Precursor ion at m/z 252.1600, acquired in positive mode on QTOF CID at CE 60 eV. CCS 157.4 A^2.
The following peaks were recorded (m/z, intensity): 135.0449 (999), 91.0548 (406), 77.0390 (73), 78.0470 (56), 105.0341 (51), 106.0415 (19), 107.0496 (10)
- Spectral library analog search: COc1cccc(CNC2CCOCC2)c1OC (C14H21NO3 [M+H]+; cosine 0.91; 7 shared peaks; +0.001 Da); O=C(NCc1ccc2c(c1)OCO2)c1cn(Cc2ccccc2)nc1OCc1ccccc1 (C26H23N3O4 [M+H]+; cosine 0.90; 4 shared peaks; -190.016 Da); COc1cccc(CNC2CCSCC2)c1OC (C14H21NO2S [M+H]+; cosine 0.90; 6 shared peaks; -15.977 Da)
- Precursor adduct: [M+H]+
- Neutral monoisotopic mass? 251.1521
- Formula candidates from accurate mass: C7H21N7OS (-0.4 ppm), C11H22FNO4 (-2.2 ppm), C14H21NO3 (+2.3 ppm), C9H22ClN5O (+5.7 ppm); 8 CHNOPSFCl formulas within 10 ppm
- Candidate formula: C14H21NO3
- Which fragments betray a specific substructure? 91.0548 = benzyl/tropylium; 77.0390 = phenyl
- Can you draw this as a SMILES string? COc1cccc(CNC2CCCOC2)c1OC
